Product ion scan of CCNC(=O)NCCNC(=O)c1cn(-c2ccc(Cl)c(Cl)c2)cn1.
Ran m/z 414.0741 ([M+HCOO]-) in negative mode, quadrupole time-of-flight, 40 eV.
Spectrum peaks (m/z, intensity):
85.040 (0.04) <C3H5N2O->
159.972 (0.13)
210.984 (1.00) <C9H5Cl2N2->
211.978 (0.05)
297.031 (0.62) <C12H11Cl2N4O->
298.029 (0.09)
